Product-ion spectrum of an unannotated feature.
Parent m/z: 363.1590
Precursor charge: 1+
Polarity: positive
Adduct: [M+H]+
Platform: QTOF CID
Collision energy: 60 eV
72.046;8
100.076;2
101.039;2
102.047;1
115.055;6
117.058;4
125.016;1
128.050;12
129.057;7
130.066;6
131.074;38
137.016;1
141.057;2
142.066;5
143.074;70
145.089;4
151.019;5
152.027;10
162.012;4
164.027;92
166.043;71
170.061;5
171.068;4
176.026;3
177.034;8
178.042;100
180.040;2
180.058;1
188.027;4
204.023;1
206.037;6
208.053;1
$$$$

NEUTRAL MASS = 362.1510
PRECURSOR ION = C18H24ClN4O2+
FORMULA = C18H23ClN4O2
RDBE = 9
SMILES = CC(C)c1nnc(CN2CC(CC(=O)N(C)C)c3cc(Cl)ccc32)o1
